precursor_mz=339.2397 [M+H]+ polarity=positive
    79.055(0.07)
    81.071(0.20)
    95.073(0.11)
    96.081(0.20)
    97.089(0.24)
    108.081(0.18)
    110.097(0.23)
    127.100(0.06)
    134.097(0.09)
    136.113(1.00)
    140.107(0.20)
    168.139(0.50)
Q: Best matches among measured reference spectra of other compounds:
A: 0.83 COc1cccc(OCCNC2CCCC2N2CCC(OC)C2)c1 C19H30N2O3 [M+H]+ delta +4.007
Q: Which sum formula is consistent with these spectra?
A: C17H30N4O3
Q: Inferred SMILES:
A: COC1CCN(C2CCCC2N(C)CC(=O)N2CCNC(=O)C2)C1
Q: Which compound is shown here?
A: 4-(2-{[(1R,2S)-2-(3-methoxypyrrolidin-1-yl)cyclopentyl](methyl)amino}acetyl)piperazin-2-one
Q: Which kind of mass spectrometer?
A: Bruker timsTOF Pro 2
Q: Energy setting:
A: 60 eV
Q: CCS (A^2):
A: 180.5
